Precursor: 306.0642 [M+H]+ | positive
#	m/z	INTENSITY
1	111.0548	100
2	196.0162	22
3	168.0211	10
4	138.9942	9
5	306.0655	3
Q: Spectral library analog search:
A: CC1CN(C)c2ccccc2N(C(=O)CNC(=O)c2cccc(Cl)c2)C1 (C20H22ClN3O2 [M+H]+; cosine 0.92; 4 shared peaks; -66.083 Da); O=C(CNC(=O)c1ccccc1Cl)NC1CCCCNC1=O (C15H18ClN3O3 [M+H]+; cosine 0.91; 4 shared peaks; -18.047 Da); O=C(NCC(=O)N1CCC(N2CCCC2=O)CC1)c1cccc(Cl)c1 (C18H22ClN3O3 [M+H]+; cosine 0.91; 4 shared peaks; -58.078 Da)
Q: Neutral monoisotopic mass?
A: 305.0567
Q: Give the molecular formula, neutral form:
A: C14H12ClN3O3
Q: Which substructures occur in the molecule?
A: amide, benzene ring, furan, aryl chloride
Q: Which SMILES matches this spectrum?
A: c1(Cl)ccc(C(=O)NCC(=O)NN=Cc2ccoc2)cc1
Q: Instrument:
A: Orbitrap ID-X
Q: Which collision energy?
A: NCE 15
